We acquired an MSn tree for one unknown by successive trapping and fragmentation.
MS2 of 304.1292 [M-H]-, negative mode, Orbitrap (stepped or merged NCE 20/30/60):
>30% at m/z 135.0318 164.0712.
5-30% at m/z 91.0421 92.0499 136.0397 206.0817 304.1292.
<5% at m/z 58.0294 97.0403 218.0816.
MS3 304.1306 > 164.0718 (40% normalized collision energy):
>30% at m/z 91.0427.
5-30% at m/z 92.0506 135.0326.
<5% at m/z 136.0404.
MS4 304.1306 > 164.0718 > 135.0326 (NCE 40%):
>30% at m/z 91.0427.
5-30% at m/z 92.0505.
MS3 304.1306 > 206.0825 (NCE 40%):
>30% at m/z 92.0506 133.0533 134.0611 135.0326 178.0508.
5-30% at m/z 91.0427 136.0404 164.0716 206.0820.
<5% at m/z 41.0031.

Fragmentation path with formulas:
C15H18N3O4- -(C6H8N2O2)-> C9H10NO2- -(C2H5)-> C7H5NO2-
C15H18N3O4- -(C4H6N2O)-> C11H12NO3-
State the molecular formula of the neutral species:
C15H19N3O4
Suggested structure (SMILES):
CCOC(=O)c1ccccc1NC(=O)CC1NCCNC1=O
